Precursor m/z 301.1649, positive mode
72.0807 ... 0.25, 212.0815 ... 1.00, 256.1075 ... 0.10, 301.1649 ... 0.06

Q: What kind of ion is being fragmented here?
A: [M+H]+
Q: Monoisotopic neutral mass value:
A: 300.1586
Q: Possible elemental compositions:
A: C16H28OS2 (-1.8 ppm), C16H20N4O2 (-3.3 ppm), C14H19F3N4 (+4.8 ppm); 15 CHNOPSFCl formulas within 5 ppm
Q: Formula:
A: C16H20N4O2
Q: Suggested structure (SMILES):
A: Cc1nn2c3ccccc3n(C)c2c1C(=O)OCCN(C)C
Q: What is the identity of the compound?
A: 2-(dimethylamino)ethyl 2,4-dimethyl-4H-pyrazolo[1,5-a]benzimidazole-3-carboxylate
Q: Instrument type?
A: Orbitrap ID-X
Q: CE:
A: NCE 20
